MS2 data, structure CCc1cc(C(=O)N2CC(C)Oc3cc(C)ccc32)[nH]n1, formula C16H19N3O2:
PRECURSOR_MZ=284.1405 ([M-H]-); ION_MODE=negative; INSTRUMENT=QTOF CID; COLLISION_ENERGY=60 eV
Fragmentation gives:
> 30 %: 121.0527 [C7H7NO-] | 5–30 %: 120.0464 [C7H6NO-], 132.0454 [C8H6NO-] | ≤ 5 %: 107.0482 [C7H7O-], 148.0389 [C8H6NO2-]
CCS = 172.7
